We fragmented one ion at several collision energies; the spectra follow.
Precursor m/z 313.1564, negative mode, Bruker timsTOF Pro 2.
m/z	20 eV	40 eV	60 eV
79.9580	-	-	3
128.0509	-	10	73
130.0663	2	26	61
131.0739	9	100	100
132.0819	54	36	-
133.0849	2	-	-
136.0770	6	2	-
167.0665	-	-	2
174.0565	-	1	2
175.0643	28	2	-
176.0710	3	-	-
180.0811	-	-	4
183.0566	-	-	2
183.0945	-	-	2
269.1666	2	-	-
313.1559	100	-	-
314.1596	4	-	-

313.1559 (C18H21N2O3-) dominates at low energy and 131.0739 (C9H9N-) at high energy.
How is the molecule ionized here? [M-H]-. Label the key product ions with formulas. 175.0643 C10H9NO2-; 132.0819 C9H10N-; 131.0739 C9H9N-; 130.0663 C9H8N-; 128.0509 C9H6N-. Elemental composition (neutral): C18H22N2O3. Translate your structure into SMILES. CCCc1nc(C)c(CN2CCCc3c(C(=O)O)cccc32)o1.
